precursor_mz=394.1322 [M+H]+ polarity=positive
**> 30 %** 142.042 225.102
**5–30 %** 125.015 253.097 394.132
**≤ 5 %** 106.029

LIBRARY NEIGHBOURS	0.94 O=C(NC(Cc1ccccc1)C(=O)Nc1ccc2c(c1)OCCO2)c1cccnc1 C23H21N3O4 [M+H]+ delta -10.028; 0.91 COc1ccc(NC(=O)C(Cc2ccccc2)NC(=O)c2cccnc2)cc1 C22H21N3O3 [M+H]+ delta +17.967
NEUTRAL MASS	393.1244
FORMULA	C22H20ClN3O2
DIAGNOSTIC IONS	125.015 = chlorobenzyl
SMILES	n1cccc(C(=O)NC(Cc2ccccc2)C(=O)NCc2ccccc2Cl)c1
INSTRUMENT	Orbitrap ID-X
COLLISION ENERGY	NCE 20%
